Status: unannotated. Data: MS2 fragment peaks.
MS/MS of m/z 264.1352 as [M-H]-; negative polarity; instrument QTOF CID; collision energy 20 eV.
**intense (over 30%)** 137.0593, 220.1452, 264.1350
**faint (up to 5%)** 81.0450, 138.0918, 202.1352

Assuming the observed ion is [M-H]-, M is 264.1352 + 1.0073 = 265.1425 Da.
Neutral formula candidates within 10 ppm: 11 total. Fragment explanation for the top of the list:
C13H19N3O3 -0.6 ppm, 100%
C7H20N7O2P +3.3 ppm, 99%
C10H20FN3O4 -4.9 ppm, 71%
Result: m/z 202.1352 explained (C12H16N3-, C13H19N3O3); not explained (C7H20N7O2P).
Best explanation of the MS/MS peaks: C13H19N3O3 (-0.6 ppm, RDBE 6).
Main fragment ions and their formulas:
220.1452 C12H18N3O-, loss of carbon dioxide (CO2)
138.0918 C8H12NO-, loss of C5H6N2O2
137.0593 C8H9O2-, loss of C5H9N3O
81.0450 C4H5N2-, loss of C9H13NO3
Fragment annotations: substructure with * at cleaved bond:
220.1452 *CN(C(=O)c1cncn1C)C1CCCCC1
81.0450 *c1cncn1C
Correct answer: Cn1cncc1C(=O)N(CC(=O)O)C1CCCCC1 with formula C13H19N3O3
